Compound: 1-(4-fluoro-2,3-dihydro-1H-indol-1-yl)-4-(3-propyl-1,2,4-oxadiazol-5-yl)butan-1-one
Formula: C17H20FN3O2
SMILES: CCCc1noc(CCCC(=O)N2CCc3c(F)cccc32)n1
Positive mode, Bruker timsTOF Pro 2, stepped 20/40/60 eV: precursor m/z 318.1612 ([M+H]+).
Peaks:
peak_mz	abundance	ion
85.0766	0.21	C4H9N2+
86.0608	0.12	C4H8NO+
111.0559	0.13
138.0724	0.38	C8H9FN+
139.0551	0.57
146.0411	0.15	C9H5FN+
181.0978	1.00	C9H13N2O2+
318.1619	0.21	C17H21FN3O2+
Ion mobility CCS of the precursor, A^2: 175.3
